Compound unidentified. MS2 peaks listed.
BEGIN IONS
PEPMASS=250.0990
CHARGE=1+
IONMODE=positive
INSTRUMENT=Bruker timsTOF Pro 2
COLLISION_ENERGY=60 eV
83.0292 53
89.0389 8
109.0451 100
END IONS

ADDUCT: [M+H]+
FORMULA: C12H12FN3O2
SMILES: CCc1c(C(=O)O)nnn1Cc1ccc(F)cc1
